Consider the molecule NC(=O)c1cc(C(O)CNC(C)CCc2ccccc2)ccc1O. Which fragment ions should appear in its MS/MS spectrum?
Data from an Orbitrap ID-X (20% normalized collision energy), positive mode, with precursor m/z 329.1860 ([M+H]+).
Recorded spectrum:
311.175 <1000>, 207.113 <294>, 294.148 <230>, 162.055 <206>, 179.081 <172>, 91.054 <87>, 329.185 <54>, 312.159 <36>, 190.086 <35>, 164.070 <34>
